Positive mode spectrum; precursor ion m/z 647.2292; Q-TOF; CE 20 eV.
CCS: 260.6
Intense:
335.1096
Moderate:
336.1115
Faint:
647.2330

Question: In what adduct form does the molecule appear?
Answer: [2M+Na]+
Question: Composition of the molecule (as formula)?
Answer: C14H15F3N4O
